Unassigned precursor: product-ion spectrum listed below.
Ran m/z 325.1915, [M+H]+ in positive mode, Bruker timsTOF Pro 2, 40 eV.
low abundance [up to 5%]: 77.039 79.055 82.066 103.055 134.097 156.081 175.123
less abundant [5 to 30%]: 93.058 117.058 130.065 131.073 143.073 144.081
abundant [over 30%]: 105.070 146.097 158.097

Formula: C20H24N2O2
Smiles: CC(C(=O)N1CCC(O)(Cc2ccccn2)CC1)c1ccccc1
